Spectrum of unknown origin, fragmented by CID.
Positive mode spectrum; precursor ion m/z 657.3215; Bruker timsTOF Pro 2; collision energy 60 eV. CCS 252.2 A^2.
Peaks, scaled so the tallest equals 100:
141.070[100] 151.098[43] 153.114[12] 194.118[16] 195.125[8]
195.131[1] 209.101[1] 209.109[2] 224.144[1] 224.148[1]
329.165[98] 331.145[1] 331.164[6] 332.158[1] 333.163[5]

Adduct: [2M+H]+
Neutral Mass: 328.1569
Formula: C14H24N4O3S
Smiles: CCc1nnc2n1CCN(C(=O)CS(=O)(=O)CCC(C)C)C2
